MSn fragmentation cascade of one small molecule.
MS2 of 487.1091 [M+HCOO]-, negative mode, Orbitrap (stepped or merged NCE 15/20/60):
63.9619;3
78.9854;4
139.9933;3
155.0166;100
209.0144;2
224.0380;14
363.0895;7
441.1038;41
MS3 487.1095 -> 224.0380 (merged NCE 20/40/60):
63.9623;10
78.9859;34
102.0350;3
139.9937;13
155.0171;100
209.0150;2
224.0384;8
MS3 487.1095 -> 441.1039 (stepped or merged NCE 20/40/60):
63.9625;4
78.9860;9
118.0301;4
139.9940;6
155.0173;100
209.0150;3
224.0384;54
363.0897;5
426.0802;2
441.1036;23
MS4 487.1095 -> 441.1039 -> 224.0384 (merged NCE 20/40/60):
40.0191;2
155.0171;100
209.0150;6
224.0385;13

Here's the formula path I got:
C22H20FN4O6S- -(C12H10FN3O3)-> C10H10NO3S-
C22H20FN4O6S- -(CH2O2)-> C21H18FN4O4S- -(C11H8FN3O)-> C10H10NO3S-
- Give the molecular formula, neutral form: C21H19FN4O4S
- Give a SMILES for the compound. c1cc(S(C)(=O)=O)ccc1C1(C)NC(=O)N(Cc2ccn(-c3ccccc3F)n2)C1=O
